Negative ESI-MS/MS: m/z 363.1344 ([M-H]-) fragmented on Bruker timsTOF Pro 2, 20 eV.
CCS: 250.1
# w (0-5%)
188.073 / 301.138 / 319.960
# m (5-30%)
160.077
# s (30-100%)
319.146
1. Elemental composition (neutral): C21H20N2O4
2. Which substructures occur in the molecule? carboxylic acid; amide; lactam; benzene ring
3. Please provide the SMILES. N1(C(=O)c2ccc3c(c2)CCCC(=O)N3)CCc2ccccc2C1C(=O)O
